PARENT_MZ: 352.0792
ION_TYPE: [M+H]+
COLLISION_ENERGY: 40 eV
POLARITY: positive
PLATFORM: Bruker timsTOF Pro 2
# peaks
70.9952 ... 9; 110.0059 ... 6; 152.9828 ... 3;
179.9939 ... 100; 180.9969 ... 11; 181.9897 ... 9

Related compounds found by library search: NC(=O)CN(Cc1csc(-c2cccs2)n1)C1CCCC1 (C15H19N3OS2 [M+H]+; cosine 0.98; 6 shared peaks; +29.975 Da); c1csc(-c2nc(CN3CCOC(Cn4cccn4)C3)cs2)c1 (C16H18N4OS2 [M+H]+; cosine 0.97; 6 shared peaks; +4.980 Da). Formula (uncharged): C15H17N3O3S2. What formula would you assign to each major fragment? 179.9939 C8H6NS2+, 110.0059 C5H4NS+. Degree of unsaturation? 9. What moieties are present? ester, lactam, methoxy, tertiary amine, piperazine, thiophene, thiazole. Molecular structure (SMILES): COC(=O)CC1C(=O)NCCN1Cc1csc(-c2ccsc2)n1.
